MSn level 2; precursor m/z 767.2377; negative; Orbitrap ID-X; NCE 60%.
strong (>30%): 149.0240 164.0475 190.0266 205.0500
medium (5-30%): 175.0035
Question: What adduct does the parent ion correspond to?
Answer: [M-H]-
Question: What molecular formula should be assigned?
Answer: C35H44O19
Question: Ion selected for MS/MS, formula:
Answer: C35H43O19-
Question: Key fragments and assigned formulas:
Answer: 205.0500 C11H9O4-; 190.0266 C10H6O4-; 164.0475 C9H8O3-; 149.0240 C8H5O3-
Question: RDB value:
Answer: 14
Question: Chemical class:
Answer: Phenylpropanoids and polyketides > Cinnamic acids and derivatives
Question: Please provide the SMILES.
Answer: COc1cc(C=CC(=O)OCC2OC(OC3(CO)OC(CO)C(O)C3OC(=O)C=Cc3cc(OC)c(OC)c(OC)c3)C(O)C(O)C2O)cc(OC)c1O
Question: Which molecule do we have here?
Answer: Tenuifoliside C
Question: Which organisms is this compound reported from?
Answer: Polygala tenuifolia, Polygala sibirica, among others
